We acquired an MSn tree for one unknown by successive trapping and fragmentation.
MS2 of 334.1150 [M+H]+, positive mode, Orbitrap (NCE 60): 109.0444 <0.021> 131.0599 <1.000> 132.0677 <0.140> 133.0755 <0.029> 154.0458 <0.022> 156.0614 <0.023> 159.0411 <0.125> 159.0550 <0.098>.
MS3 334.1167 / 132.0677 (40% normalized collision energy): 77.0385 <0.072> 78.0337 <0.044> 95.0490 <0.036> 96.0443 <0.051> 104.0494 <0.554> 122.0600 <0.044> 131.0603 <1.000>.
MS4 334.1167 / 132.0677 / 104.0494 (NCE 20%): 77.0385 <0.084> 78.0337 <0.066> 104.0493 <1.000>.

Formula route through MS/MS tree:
C17H15F3N3O+, minus C9H7F3NO gives C8H8N2+, minus CH2N gives C7H6N+
Q: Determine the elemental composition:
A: C17H14F3N3O
Q: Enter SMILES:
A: c1cc(C(F)(F)F)ccc1CNC(=O)Cc1c[nH]c2ncccc12
Q: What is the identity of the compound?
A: 2-{1H-PYRROLO[2,3-B]PYRIDIN-3-YL}-N-{[4-(TRIFLUOROMETHYL)PHENYL]METHYL}ACETAMIDE
